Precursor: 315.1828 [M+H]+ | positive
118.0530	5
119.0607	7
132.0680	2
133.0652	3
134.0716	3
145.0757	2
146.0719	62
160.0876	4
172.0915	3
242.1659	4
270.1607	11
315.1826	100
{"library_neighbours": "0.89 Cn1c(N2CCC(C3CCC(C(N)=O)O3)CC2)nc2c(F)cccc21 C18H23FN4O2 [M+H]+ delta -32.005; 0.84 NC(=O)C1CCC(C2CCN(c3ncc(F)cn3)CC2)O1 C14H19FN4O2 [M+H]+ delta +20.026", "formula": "C17H22N4O2", "smiles": "NC(=O)C1CCC(C2CCN(c3nc4ccccc4[nH]3)CC2)O1", "instrument": "Bruker timsTOF Pro 2", "collision_energy": "20/40/60 eV combined", "ccs": "170.2"}
